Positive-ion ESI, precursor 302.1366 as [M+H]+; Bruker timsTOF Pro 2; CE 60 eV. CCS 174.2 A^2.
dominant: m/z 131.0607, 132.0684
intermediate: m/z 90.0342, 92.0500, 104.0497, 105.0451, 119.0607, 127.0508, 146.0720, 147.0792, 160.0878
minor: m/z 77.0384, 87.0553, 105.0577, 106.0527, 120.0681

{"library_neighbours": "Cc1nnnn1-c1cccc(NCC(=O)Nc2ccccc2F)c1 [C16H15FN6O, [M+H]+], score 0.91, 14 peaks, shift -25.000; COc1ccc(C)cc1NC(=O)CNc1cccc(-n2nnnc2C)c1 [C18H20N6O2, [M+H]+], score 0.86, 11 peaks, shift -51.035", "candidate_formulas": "C13H15N7O2 (+2.0 ppm), C9H20FN3O7 (+2.6 ppm), C13H17F6N (+9.3 ppm); 33 CHNOPSFCl formulas within 10 ppm", "formula": "C13H15N7O2", "fragments": "160.0878 C9H10N3+; 146.0720 C8H8N3+; 132.0684 C8H8N2+; 131.0607 C8H7N2+; 92.0500 C6H6N+", "rdbe": "10", "smiles": "Cc1nnnn1-c1cccc(NCC(=O)N2CCNC2=O)c1", "name": "1-(2-{[3-(5-methyl-1H-1,2,3,4-tetrazol-1-yl)phenyl]amino}acetyl)imidazolidin-2-one"}
